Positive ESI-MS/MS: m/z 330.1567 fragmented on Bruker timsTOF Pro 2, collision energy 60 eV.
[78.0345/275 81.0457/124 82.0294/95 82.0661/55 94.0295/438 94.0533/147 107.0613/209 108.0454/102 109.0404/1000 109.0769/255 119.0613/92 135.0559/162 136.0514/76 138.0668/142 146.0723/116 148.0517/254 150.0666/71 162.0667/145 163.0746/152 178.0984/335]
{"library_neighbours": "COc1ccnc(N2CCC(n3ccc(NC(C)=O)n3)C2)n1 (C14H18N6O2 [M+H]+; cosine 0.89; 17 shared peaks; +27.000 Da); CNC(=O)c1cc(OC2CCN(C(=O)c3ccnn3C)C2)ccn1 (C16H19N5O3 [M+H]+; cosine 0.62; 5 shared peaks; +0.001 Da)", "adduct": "[M+H]+", "formula": "C16H19N5O3", "groups": "amide; methoxy; pyridine; pyrrolidine; pyrimidine", "smiles": "CNC(=O)c1cc(OC2CCN(c3nccc(OC)n3)C2)ccn1", "name": "4-{[1-(4-methoxypyrimidin-2-yl)pyrrolidin-3-yl]oxy}-N-methylpyridine-2-carboxamide"}
